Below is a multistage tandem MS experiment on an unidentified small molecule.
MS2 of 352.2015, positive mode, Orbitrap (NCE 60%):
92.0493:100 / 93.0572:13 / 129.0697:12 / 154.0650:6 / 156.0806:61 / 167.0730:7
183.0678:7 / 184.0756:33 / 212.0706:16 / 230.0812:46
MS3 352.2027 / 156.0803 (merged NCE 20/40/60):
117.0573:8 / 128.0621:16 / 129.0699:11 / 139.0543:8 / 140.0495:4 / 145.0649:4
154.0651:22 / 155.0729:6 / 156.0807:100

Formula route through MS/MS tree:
C21H26N3O2+, minus C10H16N2O2 gives C11H10N+
ADDUCT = [M+H]+
FORMULA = C21H25N3O2
SMILES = O=C(c1cccc(OCc2cccnc2)c1)N1CCC2CNCC2CC1
